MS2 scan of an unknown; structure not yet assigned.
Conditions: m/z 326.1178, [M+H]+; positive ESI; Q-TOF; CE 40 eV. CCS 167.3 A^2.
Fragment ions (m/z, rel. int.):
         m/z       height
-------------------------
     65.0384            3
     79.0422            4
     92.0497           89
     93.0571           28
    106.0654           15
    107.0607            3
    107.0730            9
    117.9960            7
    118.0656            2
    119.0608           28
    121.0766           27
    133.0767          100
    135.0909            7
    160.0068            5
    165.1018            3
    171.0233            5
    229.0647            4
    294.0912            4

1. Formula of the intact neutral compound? C14H19N3O4S
2. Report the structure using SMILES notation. COCCN(Cc1ccccn1)S(=O)(=O)c1c(C)noc1C
3. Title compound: N-(2-methoxyethyl)-3,5-dimethyl-N-[(pyridin-2-yl)methyl]-1,2-oxazole-4-sulfonamide
